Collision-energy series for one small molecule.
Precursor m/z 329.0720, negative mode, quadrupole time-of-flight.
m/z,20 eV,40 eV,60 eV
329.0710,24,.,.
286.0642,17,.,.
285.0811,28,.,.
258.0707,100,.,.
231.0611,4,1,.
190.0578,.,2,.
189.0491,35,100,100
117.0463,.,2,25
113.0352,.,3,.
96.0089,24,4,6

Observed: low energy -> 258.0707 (C13H12N3OS-) base peak; high energy -> 189.0491 (C10H9N2S-) base peak.
Adduct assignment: [M-H]-
Peak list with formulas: 286.0642 C14H12N3O2S-; 285.0811 C14H13N4OS-; 258.0707 C13H12N3OS-; 189.0491 C10H9N2S-; 96.0089 C4H2NO2-
Q: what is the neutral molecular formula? C15H14N4O3S
Propose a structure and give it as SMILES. Cc1csc(-c2cccc(NC(=O)CC3NC(=O)NC3=O)c2)n1
